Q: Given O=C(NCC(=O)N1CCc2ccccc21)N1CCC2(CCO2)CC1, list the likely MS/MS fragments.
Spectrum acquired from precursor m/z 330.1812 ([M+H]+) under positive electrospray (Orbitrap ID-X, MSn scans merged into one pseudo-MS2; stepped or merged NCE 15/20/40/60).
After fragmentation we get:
Product m/z = 42.034,51.023,77.039,91.054,93.070,95.049,124.076,136.076,154.086,183.113,203.082,211.108
RelativeIntensity = 12,9,14,25,51,18,12,16,92,20,9,100
